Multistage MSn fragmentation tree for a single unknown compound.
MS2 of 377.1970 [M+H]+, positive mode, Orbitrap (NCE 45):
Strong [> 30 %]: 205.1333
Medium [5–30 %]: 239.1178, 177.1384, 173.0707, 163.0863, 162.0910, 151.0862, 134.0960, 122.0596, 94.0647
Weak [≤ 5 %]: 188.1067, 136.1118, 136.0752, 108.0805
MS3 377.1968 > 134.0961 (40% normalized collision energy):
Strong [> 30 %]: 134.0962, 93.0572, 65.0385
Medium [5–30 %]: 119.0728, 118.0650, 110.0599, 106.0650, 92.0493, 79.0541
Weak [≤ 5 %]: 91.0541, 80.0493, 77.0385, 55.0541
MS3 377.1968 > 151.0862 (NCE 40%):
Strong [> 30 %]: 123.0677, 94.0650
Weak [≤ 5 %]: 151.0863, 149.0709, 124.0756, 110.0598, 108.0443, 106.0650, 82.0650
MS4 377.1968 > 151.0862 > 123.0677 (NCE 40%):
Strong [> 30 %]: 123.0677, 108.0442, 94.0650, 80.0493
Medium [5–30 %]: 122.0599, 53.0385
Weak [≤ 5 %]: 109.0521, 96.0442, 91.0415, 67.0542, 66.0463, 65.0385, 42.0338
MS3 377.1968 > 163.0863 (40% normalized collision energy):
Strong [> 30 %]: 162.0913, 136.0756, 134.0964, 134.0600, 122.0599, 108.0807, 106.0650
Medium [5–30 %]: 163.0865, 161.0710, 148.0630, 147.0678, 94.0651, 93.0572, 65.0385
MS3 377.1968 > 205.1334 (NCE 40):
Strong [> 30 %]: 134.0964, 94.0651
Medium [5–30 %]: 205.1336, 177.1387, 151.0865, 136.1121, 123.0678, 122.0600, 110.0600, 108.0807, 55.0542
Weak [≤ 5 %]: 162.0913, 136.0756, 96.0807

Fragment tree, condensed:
C22H25N4O2+ -(C14H14N2O)-> C8H11N2O+ -(CH2N)-> C7H9NO+
C22H25N4O2+ -(C13H14N2O)-> C9H11N2O+
C22H25N4O2+ -(C10H8N2O)-> C12H17N2O+
Which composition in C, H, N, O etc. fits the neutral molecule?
C22H24N4O2
Structural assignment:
Cn1ccc(CN2CCC(n3nc(-c4ccccc4)ccc3=O)CC2)cc1=O
